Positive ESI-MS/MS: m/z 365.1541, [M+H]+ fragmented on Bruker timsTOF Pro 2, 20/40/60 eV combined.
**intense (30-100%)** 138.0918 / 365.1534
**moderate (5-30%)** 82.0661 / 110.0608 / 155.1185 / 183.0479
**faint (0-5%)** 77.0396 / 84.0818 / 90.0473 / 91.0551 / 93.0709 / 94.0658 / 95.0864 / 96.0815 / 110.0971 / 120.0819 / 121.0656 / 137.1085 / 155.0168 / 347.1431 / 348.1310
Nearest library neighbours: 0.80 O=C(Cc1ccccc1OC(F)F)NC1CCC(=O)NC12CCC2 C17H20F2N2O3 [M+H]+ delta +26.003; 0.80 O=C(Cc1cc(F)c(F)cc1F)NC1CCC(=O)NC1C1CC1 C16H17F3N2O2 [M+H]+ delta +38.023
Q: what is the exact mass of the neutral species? 364.1457
Which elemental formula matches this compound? C18H24N2O4S
Main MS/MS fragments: 183.0479 C9H11O2S+; 155.1185 C8H15N2O+; 138.0918 C8H12NO+; 110.0608 C6H8NO+; 82.0661 C5H8N+
Q: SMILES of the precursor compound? C(C(=O)NC1CCC(=O)NC12CCC2)c1cccc(S(=O)(=O)CC)c1
